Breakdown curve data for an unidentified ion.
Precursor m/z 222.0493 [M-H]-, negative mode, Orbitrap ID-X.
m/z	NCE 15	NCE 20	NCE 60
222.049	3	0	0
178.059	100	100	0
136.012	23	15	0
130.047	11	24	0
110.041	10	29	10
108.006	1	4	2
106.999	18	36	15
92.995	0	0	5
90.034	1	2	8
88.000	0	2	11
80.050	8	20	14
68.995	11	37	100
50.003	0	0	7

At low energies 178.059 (C6H7F3N3-) dominates the spectrum; 68.995 (CF3-) does so at high energies.
{"formula": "C7H8F3N3O2", "smiles": "C(C)(C)n1nnc(C(=O)O)c1C(F)(F)F"}
